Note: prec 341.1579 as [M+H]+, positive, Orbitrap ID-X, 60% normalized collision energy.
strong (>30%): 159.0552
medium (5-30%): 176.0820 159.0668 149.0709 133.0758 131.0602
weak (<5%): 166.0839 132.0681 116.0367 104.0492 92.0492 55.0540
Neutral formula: C16H19F3N4O. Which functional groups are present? amide; tertiary amine; benzene ring; piperidine; imidazole; trifluoromethyl. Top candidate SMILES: Cn1cnc2cc(C(=O)NC3CCN(CC(F)(F)F)CC3)ccc21.
